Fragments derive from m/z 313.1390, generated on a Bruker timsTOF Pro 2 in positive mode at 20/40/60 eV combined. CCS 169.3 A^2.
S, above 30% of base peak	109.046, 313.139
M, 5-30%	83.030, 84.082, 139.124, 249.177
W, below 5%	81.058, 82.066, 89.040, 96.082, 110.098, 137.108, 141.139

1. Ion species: [M+H]+
2. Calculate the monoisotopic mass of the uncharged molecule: 312.1308
3. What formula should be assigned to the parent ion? C15H22FN2O2S+
4. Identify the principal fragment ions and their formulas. 139.124 C8H15N2+; 109.046 C7H6F+; 84.082 C5H10N+
5. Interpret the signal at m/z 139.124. C8H15N2+
6. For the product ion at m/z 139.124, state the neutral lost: C7H7FO2S
7. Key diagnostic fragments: 109.046 = fluorobenzyl
8. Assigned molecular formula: C15H21FN2O2S
9. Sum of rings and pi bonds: 6
10. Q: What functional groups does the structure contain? tertiary amine; sulfonamide; benzene ring; piperazine; pyrrolidine; aryl fluoride
11. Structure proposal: CC1CN2CCCC2CN1S(=O)(=O)Cc1cccc(F)c1
